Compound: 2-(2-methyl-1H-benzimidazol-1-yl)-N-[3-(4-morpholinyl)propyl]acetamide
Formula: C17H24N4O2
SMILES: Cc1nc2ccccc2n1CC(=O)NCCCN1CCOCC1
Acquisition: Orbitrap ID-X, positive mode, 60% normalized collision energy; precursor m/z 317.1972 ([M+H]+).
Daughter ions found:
strong (>30%): 145.076 [C9H9N2+] 173.071 [C10H9N2O+] 202.097 [C11H12N3O+]
medium (5-30%): 128.107 [C7H14NO+] 100.076 [C5H10NO+] 146.084 [C9H10N2+] 133.076 [C8H9N2+]
weak (<5%): 92.049 230.129 [C13H16N3O+] 58.065 [C3H8N+] 131.060 [C8H7N2+] 70.065 [C4H8N+]
